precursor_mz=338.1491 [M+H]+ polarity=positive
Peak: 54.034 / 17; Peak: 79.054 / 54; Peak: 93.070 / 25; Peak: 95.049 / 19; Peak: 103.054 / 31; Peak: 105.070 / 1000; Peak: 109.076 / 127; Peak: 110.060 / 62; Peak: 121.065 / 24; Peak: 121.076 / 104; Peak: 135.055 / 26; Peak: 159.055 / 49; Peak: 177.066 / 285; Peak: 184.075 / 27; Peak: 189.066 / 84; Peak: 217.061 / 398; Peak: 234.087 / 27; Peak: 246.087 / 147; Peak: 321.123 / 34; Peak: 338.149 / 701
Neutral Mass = 337.1426
Formula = C19H19N3O3
Precursor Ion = C19H20N3O3+
Fragments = 246.087 C12H12N3O3+, 217.061 C11H9N2O3+, 189.066 C10H9N2O2+, 177.066 C9H9N2O2+, 105.070 C8H9+
Smiles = Cc1ccc(CNC(=O)COc2cc(=O)n3cccc(C)c3n2)cc1
Instrument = Orbitrap ID-X
Collision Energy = merged NCE 15/20/30/60
